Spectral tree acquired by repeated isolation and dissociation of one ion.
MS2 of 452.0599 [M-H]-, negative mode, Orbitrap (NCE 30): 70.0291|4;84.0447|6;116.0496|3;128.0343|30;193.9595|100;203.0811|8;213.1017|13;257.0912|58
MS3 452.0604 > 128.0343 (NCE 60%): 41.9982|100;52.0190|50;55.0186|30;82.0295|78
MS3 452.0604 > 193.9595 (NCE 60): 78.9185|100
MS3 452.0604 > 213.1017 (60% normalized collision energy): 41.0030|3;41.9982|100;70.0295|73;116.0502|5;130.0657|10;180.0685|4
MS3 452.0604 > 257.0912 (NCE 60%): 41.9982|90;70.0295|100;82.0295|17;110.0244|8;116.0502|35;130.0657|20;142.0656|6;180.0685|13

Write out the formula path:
C22H19BrN3O3- -(C9H6BrNO2)-> C13H13N2O-
C22H19BrN3O3- -(C8H6BrN)-> C14H13N2O3-
FORMULA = C22H20BrN3O3
SMILES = O=C(CCn1ccc2ccc(Br)cc21)NC(Cc1c[nH]c2ccccc12)C(=O)O
